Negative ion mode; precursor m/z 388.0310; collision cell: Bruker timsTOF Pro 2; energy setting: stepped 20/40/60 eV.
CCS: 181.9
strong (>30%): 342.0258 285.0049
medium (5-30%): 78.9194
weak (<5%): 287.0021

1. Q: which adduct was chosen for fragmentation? [M+HCOO]-
2. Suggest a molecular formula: C13H15BrFN3O2
3. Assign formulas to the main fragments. 342.0258 C13H14BrFN3O2-, 285.0049 C11H11BrFN2O-, 78.9194 Br-
4. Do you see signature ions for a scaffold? 78.9194 = bromide
5. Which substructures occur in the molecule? amide; urea; benzene ring; aryl fluoride; aryl bromide
6. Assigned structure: CNC(=O)NC1CN(C(=O)c2cc(F)cc(Br)c2C)C1
